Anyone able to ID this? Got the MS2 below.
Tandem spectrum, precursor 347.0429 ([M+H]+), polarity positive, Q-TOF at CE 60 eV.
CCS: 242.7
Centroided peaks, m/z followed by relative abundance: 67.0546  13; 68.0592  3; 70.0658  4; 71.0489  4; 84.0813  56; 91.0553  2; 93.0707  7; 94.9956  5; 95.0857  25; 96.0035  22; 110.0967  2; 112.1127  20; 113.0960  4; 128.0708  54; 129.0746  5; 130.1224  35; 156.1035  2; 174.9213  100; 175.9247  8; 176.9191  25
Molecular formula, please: C13H19BrN2O2S
Name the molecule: N-[(3-bromothiophen-2-yl)methyl]-2-(2-hydroxyethyl)piperidine-1-carboxamide
What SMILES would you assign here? C(CO)C1CCCCN1C(=O)NCc1sccc1Br
